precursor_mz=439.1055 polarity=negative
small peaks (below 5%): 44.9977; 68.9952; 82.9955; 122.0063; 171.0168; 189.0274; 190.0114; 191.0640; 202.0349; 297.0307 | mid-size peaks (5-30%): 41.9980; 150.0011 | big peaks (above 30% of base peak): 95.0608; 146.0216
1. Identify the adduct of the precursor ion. [M+HCOO]-
2. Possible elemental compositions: C18H17F3N4OS (-0.6 ppm), C12H25ClF2N4O2S2 (-0.6 ppm), C17H24F2O4S2 (-2.8 ppm); 90 CHNOPSFCl formulas within 5 ppm
3. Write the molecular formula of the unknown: C18H17F3N4OS
4. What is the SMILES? C(NC(=O)c1ccc(C(F)(F)F)nc1)C(c1ccsc1)n1nc(C)cc1C
5. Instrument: Orbitrap ID-X
6. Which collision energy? 60% (normalized)
